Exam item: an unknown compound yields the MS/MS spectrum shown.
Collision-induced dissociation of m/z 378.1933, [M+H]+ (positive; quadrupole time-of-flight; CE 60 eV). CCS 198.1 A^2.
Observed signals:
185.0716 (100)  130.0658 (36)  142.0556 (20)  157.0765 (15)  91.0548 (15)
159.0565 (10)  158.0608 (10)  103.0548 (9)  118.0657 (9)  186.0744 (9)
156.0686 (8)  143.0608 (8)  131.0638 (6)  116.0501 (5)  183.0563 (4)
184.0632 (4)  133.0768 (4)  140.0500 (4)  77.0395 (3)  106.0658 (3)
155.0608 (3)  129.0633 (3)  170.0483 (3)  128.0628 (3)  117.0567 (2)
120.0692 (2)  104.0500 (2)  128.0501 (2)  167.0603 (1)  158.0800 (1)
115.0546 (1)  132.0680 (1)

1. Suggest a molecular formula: C21H23N5O2
2. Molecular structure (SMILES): Cc1ccccc1-n1cc(C(=O)NCc2cccc(N3CCOCC3)n2)cn1
